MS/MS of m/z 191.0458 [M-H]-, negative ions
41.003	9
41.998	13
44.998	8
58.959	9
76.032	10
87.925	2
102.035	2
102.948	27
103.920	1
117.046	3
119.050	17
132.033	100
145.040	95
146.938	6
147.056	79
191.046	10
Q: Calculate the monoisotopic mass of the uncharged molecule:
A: 192.0535
Q: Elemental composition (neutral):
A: C9H8N2O3
Q: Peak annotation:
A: 147.056 C8H7N2O-; 145.040 C8H5N2O-; 132.033 C7H4N2O-; 41.998 CNO-; 41.003 C2HO-
Q: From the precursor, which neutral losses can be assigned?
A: CO2 (carbon dioxide) to 147.056; CH2O2 (formic acid (or H2O + CO)) to 145.040
Q: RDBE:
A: 7
Q: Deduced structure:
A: O=C(O)Cn1[nH]c2ccccc2c1=O
Q: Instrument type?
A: Orbitrap ID-X, MSn scans merged into one pseudo-MS2
Q: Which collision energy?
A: stepped or merged NCE 20/30/40/60
